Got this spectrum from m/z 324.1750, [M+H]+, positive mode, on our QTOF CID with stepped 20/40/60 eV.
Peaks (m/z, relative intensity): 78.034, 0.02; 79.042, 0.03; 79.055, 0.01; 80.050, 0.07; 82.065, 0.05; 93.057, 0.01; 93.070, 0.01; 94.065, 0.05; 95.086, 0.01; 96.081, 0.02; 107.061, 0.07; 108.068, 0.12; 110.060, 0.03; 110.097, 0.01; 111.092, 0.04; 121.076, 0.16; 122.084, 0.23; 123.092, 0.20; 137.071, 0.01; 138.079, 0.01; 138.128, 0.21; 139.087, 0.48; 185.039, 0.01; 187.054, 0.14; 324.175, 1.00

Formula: C16H25N3O2S
Smiles: CN(C)c1ccc(S(=O)(=O)N2CCCC3(CCCC3)C2)cn1
Name: 5-{7-azaspiro[4.5]decane-7-sulfonyl}-N,N-dimethylpyridin-2-amine
